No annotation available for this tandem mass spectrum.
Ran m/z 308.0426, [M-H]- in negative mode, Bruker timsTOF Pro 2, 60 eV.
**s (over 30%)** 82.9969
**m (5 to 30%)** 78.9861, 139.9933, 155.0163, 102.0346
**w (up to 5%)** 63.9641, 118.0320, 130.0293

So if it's [M-H]-, the molecule itself is 308.0426 + 1.0073 = 309.0499 Da.
formula_candidates=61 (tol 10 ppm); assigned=C14H15NO3S2; error=+1.8 ppm; rdbe=8
Assigned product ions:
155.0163 C7H7O2S-, loss of C7H7NOS
139.9933 C6H4O2S-, loss of C8H10NOS
82.9969 C4H3S-, loss of C10H11NO3S
78.9861 CH3O2S-, loss of C13H11NOS
63.9641 O2S-, loss of C14H14NOS
Substructures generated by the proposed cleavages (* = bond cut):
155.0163 *c1ccc(S(C)(=O)=O)cc1
139.9933 *c1ccc(S(*)(=O)=O)cc1
82.9969 *c1cccs1
78.9861 *S(C)(=O)=O
The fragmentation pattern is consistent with CC(NC(=O)c1cccs1)c1ccc(S(C)(=O)=O)cc1, formula C14H15NO3S2.
